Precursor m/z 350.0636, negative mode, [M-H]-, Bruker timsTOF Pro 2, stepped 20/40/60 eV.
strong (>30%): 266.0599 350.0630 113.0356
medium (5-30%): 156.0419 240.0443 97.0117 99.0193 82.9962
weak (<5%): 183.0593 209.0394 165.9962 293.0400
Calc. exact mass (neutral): 351.0711. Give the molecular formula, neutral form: C15H17N3O3S2. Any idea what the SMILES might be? O=C(CNC(=O)CNC(=O)c1cccs1)NCCc1cccs1.
